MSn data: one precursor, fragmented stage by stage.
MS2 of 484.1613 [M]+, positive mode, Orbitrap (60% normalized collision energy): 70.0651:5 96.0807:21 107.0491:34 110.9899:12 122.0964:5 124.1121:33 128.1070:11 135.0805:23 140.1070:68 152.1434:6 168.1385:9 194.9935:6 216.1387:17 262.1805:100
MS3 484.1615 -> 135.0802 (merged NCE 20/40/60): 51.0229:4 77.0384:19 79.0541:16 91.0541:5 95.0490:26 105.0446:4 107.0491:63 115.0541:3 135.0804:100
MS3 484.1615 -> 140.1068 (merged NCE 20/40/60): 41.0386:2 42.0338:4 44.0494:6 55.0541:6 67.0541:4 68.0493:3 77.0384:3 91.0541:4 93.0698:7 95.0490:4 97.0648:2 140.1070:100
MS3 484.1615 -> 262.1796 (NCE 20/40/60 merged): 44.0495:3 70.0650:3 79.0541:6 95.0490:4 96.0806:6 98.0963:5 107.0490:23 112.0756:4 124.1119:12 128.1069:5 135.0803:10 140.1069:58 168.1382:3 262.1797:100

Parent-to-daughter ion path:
C26H30NO4S2+ -(C17H19NO3S2)-> C9H11O+
C26H30NO4S2+ -(C18H16O3S2)-> C8H14NO+
C26H30NO4S2+ -(C10H6O2S2)-> C16H24NO2+
Write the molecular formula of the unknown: C26H30NO4S2+. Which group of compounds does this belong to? Organoheterocyclic compounds / Quinuclidines. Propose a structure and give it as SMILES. O=C(OC1C[N+]2(CCCOc3ccccc3)CCC1CC2)C(O)(c1cccs1)c1cccs1. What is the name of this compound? Aclidinium.
